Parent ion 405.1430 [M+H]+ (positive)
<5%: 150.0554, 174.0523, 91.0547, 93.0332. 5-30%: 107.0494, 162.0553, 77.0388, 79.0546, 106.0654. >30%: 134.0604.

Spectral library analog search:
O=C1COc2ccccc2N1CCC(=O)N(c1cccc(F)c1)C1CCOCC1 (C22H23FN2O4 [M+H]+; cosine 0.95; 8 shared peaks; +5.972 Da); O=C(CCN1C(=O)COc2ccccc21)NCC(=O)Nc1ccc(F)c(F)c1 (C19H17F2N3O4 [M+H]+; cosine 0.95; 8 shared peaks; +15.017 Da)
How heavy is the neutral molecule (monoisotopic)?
404.1348
Candidate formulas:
C21H19F3N2O3 (+2.3 ppm), C19H16N8O3 (+2.9 ppm), C14H25FO12 (+6.7 ppm); 163 CHNOPSFCl formulas within 10 ppm
Candidate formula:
C21H19F3N2O3
Functional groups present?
amide; lactam; benzene ring; trifluoromethyl
Candidate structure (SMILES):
O=C(CCN1C(=O)COc2ccccc21)N1CCCc2cc(C(F)(F)F)ccc21
Instrument:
Bruker timsTOF Pro 2
CE:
60 eV
CCS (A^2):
193.7
